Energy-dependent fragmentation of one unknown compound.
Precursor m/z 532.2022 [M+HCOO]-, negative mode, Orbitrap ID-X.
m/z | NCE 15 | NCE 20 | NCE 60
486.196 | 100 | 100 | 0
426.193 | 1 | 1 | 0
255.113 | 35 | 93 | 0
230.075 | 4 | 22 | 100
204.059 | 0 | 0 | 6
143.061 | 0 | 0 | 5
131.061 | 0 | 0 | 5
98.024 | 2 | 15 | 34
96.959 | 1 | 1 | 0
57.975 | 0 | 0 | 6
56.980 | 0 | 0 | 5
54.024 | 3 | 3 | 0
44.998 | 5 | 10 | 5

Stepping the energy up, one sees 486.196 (C27H28N5O2S-) lose its lead to 230.075 (C12H12N3S-).
Annotate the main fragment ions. 486.196 C27H28N5O2S-, 230.075 C12H12N3S-, 98.024 C4H4NO2-
What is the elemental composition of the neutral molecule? C27H29N5O2S
SMILES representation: Cc1ccc2[nH]cc(CCNC(=O)CCC(=O)N3CCSc4c3c(C)nn4-c3ccccc3)c2c1
